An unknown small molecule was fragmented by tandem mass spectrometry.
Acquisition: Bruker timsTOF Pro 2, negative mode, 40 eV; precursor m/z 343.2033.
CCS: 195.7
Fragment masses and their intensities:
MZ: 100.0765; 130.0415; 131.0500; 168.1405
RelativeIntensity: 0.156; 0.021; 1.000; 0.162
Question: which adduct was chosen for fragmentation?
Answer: [M-H]-
Question: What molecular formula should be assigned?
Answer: C20H28N2O3
Question: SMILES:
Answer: CC(C)(C)C(=O)N1CCCC(C(=O)NC2CCc3c(O)cccc32)C1
